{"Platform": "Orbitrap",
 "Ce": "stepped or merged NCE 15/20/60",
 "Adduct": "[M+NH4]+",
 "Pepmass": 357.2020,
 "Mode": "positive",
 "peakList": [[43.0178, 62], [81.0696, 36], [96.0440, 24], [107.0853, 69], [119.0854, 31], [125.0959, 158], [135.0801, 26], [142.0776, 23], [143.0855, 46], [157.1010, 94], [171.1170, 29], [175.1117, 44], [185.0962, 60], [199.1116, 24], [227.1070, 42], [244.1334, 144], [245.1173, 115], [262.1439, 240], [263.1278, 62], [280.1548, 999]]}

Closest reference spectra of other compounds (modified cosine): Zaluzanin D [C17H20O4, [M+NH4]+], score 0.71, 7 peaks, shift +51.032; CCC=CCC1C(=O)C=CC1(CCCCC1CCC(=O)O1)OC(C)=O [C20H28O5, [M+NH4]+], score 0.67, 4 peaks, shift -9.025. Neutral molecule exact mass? 339.1682. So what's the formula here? C17H25NO6. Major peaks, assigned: 280.1548 C15H22NO4+; 262.1439 C15H20NO3+; 245.1173 C15H17O3+; 244.1334 C15H18NO2+; 125.0959 C8H13O+. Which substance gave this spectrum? Acetoxycycloheximide. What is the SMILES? O=C1CC(CC(O)C2CC(C)(OC(C)=O)CC(C)C2=O)CC(=O)N1. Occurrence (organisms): Streptomyces pulveraceus.
